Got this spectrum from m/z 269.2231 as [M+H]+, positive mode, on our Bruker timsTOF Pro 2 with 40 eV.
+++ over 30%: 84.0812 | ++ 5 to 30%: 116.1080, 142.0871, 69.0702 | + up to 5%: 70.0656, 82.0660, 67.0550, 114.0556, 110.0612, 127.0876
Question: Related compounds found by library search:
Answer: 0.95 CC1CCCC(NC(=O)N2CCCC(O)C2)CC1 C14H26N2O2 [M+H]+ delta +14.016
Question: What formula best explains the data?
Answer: C15H28N2O2
Question: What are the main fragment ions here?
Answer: 142.0871 C7H12NO2+, 116.1080 C6H14NO+, 84.0812 C5H10N+
Question: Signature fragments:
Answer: 84.0812 = tetrahydropyridinium (piperidine type)
Question: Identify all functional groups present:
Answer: methoxy; urea; piperidine; long alkyl chain
Question: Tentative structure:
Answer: COC1CCN(C(=O)NC2CCCCCCC2)CC1
Question: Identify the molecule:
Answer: N-cyclooctyl-4-methoxypiperidine-1-carboxamide
